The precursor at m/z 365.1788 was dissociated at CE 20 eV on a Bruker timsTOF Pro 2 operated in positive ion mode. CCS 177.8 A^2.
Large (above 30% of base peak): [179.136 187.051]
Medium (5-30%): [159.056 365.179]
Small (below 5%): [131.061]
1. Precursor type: [M+H]+
2. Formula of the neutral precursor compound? C18H22F2N4O2
3. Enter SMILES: CCC1CN(C(=O)Cn2c(=O)cnc3ccccc32)CCN1CC(F)F
4. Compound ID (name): 1-{2-[4-(2,2-difluoroethyl)-3-ethylpiperazin-1-yl]-2-oxoethyl}-1,2-dihydroquinoxalin-2-one
